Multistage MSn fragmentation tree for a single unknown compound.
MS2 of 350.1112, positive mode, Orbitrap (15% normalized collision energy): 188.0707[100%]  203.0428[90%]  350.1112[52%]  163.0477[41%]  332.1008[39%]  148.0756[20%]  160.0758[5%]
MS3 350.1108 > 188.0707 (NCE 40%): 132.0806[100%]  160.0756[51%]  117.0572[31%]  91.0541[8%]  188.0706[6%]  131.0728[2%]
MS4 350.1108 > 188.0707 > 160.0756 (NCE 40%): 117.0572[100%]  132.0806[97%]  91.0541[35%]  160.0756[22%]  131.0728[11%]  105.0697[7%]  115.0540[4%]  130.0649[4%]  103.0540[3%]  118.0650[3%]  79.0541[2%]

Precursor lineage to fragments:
C17H15F3N3O2+ -(C6H5F3N2)-> C11H10NO2+ -(CO)-> C10H10NO+
PRECURSOR_TYPE: [M+H]+
Which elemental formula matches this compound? C17H14F3N3O2
Compound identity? EiM08-38356
SMILES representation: Cn1ccc2c(OCC(=O)Nc3ccc(C(F)(F)F)cn3)cccc21
